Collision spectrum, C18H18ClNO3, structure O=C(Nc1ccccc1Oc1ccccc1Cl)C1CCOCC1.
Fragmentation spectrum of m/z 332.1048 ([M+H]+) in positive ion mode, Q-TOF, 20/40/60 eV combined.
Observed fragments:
<peak_mz>65.0393 67.0548 80.0498 85.0652 93.0577 108.0449 113.0601 183.0692 184.0755 185.0841 211.0633 220.0528 314.0946 332.1054</peak_mz>
<height>2 18 5 73 11 10 21 2 3 16 2 100 4 22</height>
Collision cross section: 176.6
